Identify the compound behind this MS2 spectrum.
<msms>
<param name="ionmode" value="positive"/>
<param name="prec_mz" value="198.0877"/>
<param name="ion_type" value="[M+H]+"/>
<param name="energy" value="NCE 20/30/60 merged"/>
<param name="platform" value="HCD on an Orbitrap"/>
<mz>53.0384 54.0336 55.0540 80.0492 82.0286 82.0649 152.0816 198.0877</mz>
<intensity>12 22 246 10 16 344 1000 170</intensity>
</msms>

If [M+H]+ is correct, the neutral compound is 198.0877 - 1.0073 = 197.0804 Da.
5 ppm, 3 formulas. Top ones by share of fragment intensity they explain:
C8H11N3O3 +1.9 ppm, 100%
C6H13F2N3S +3.0 ppm, 38%
C5H12FN3O4 -3.9 ppm, 15%
Annotation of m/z 152.0816 as C7H10N3O+ requires C8H11N3O3; C6H13F2N3S cannot supply it.
Preferred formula C8H11N3O3 -- +1.9 ppm, RDBE 5, strongest fragment support.
Candidate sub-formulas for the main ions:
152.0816 C7H10N3O+, loss of formic acid (or H2O + CO) (CH2O2)
55.0540 C4H7+, loss of C4H5N3O3
Structure: O=C(O)Cn1nc2n(c1=O)CCCC2 (C8H11N3O3).
